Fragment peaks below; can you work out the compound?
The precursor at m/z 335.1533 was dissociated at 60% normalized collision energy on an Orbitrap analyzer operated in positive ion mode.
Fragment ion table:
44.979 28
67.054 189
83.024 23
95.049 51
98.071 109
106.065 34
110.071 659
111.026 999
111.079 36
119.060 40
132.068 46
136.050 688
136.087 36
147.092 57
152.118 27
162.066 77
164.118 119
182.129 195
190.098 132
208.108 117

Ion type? [M+H]+. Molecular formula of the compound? C16H22N4O2S. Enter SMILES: CC(NC(=O)Nc1cc(C2CCCOC2)nn1C)c1cccs1.
